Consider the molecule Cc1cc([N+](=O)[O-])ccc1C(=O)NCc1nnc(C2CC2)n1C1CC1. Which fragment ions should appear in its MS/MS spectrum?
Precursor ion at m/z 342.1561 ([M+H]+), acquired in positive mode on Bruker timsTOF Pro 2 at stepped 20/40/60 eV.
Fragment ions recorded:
mz = { 68.0499, 78.0466, 89.0390, 90.0470, 105.0343, 106.0420, 118.0421, 122.0722, 134.0370, 162.1034, 164.0350, 342.1570 };
intensity = { 29, 38, 53, 61, 67, 146, 217, 69, 59, 167, 341, 999 };
